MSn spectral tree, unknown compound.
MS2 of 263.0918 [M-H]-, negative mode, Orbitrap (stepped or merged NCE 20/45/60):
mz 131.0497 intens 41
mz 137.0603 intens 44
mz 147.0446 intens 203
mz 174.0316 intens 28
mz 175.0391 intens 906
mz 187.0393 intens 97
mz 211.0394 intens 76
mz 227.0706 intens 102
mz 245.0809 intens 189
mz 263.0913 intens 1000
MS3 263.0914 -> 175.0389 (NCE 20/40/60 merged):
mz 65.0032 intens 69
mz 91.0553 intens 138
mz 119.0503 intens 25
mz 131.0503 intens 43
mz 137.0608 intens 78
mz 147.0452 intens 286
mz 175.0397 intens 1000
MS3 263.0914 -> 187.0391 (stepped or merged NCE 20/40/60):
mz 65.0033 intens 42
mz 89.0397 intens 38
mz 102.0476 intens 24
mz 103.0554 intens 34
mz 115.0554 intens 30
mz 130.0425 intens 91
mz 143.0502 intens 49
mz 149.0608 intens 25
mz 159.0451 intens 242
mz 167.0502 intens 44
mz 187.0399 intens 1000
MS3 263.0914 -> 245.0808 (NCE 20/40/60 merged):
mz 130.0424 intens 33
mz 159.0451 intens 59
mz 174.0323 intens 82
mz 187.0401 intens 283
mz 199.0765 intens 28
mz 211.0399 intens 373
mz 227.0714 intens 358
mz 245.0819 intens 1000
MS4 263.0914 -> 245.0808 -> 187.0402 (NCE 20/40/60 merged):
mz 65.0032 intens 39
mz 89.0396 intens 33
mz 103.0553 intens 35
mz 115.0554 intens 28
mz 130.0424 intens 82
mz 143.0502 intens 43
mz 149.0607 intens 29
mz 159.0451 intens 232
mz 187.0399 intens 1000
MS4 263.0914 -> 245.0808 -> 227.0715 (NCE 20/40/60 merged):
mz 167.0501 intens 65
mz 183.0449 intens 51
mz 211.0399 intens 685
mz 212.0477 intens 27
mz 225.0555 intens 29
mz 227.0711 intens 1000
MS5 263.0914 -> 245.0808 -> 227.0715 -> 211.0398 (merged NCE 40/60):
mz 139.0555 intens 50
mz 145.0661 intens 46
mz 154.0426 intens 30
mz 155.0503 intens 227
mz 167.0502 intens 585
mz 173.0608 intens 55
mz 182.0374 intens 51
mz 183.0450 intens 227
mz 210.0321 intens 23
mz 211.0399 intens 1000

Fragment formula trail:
C14H15O5- -(C4H8O2)-> C10H7O3-
C14H15O5- -(C3H8O2)-> C11H7O3-
C14H15O5- -(H2O)-> C14H13O4- -(C3H6O)-> C11H7O3-
C14H15O5- -(H2O)-> C14H13O4- -(H2O)-> C14H11O3- -(CH4)-> C13H7O3-
1. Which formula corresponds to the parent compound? C14H16O5
2. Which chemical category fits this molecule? Phenylpropanoids and polyketides / Coumarins and derivatives
3. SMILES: OC(Cc1cc2ccc(=O)oc2cc1O)C(C)(C)O
4. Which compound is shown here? (+)-Peusedanol
5. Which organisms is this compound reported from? Peucedanum japonicum
